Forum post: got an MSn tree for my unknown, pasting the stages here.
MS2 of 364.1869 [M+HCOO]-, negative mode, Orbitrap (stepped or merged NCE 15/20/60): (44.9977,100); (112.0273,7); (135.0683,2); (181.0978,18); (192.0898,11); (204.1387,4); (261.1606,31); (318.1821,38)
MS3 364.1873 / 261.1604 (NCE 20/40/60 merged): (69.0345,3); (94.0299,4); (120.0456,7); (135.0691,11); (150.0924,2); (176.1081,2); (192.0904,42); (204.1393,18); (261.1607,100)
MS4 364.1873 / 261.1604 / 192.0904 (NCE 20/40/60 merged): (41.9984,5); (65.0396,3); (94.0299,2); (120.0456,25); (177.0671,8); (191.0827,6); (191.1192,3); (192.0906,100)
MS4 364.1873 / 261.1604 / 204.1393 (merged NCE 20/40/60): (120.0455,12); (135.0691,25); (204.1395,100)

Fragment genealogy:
C18H26N3O5-, minus C3H5NO3 gives C15H21N2O2-, minus C5H9 gives C10H12N2O2-
C18H26N3O5-, minus C3H5NO3 gives C15H21N2O2-, minus C2H3NO gives C13H18NO-
{"formula": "C17H25N3O3", "smiles": "CCc1cc(C(=O)N(CC(=O)NC)CC2CCC2)cn(C)c1=O"}
